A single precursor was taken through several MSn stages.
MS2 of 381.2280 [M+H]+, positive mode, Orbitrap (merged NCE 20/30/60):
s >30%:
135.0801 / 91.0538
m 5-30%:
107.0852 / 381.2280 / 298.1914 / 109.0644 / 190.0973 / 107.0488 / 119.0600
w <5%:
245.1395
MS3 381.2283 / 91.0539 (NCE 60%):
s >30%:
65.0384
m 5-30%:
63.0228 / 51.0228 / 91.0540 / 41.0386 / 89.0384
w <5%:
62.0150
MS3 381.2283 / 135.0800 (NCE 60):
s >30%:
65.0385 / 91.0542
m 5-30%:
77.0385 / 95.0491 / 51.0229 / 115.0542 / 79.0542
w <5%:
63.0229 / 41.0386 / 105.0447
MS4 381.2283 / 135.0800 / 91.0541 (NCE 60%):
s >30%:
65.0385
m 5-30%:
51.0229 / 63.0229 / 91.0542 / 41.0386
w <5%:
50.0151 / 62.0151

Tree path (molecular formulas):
C22H29N4O2+, minus C15H22N4O2 gives C7H7+
C22H29N4O2+, minus C13H18N4O gives C9H11O+, minus C2H4O gives C7H7+
Deduce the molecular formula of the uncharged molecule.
C22H28N4O2
Please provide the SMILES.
CCOc1ccccc1CNC1CCN(c2ccc(C(=O)NC3CC3)cn2)C1
Record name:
N-CYCLOPROPYL-6-(3-{[(2-ETHOXYPHENYL)METHYL]AMINO}PYRROLIDIN-1-YL)PYRIDINE-3-CARBOXAMIDE
